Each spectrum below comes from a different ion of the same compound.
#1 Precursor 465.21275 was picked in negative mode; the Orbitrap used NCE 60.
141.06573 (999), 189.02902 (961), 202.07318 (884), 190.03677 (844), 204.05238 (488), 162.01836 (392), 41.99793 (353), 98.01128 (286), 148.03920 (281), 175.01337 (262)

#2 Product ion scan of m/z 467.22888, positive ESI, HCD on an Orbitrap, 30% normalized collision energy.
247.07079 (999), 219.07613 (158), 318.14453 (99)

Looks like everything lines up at 466.2200 from 465.21275 as [M-H]-, 466.2216 from 467.22888 as [M+H]+ neutral.
1. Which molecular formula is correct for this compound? C25H30N4O5
2. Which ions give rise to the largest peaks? from the [M+H]+ precursor, 318.14453 C16H20N3O4+, 247.07079 C12H11N2O4+, 219.07613 C11H11N2O3+
3. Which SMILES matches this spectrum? c1ccc(CCNC(=O)C(NC(=O)Cn2cnc3cc(OC)c(OC)cc3c2=O)C(C)C)cc1
